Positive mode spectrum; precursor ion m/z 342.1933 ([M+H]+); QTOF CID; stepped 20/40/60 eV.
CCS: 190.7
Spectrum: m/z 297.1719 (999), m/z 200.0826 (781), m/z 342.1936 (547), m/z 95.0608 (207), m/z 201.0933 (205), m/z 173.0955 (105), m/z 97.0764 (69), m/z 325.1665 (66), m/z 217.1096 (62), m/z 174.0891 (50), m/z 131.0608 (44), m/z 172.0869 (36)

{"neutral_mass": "341.1852", "precursor_ion": "C18H24N5O2+", "fragments": "325.1665 C18H21N4O2+; 297.1719 C17H21N4O+; 217.1096 C11H13N4O+; 200.0826 C11H10N3O+; 172.0869 C10H10N3+; 131.0608 C8H7N2+; 97.0764 C5H9N2+; 95.0608 C5H7N2+", "neutral_losses": "H3N (ammonia) to 325.1665; CH3NO (formamide (or NH3 + CO)) to 297.1719", "formula": "C18H23N5O2", "rdbe": "10", "groups": "amide; pyridine; pyrazole", "smiles": "c1c(C)nn(-c2ccc(C(=O)NC3(C(N)=O)CCCCC3)cn2)c1C"}
